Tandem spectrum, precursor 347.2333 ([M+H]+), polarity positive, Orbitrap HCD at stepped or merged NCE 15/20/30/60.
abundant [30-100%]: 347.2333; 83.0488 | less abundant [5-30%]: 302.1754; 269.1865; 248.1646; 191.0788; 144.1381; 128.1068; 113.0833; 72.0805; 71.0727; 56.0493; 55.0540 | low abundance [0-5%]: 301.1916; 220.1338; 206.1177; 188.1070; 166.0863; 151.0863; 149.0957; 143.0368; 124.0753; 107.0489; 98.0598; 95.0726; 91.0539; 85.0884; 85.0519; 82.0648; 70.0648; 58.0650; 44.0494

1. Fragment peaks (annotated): 248.1646 C15H22NO2+, 128.1068 C7H14NO+, 83.0488 C5H7O+, 71.0727 C4H9N+, 55.0540 C4H7+
2. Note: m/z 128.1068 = C7H14NO+
3. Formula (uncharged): C20H30N2O3
4. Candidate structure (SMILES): CCN1CCN(C(=O)COc2cccc(C(C)C)c2)CC12CCOC2
